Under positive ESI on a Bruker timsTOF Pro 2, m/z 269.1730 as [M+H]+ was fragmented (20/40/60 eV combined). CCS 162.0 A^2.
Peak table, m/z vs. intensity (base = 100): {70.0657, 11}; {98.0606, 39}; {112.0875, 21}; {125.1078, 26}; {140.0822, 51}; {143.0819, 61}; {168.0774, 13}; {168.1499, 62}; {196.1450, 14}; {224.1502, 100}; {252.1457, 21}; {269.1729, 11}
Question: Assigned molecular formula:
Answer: C11H20N6O2
Question: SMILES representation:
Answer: CC(NC(=O)C(C)n1nnnc1C(C)(C)C)C(N)=O
Question: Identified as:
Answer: 2-(5-tert-butyl-1H-1,2,3,4-tetrazol-1-yl)-N-[(1S)-1-carbamoylethyl]propanamide
